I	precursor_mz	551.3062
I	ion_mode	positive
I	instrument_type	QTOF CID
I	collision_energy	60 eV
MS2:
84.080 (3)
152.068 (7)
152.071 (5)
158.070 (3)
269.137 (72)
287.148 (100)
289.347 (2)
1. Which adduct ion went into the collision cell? [2M+Na]+
2. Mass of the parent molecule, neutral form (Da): 264.1586
3. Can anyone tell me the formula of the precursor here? C26H40N8NaO4+
4. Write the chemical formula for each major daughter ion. 287.148 C13H20N4NaO2+, 269.137 C13H18N4NaO+, 152.071 C8H10NO2+, 84.080 C5H10N+
5. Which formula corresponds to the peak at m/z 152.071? C8H10NO2+
6. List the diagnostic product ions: 84.080 = tetrahydropyridinium (piperidine type)
7. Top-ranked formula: C13H20N4O2
8. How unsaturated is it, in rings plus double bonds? 6
9. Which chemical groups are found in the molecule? amide; piperidine; pyrazole
10. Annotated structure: C1(C(=O)Nc2cc[nH]n2)CCCCN1C(=O)CCC
11. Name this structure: 1-butanoyl-N-(1H-pyrazol-3-yl)piperidine-2-carboxamide
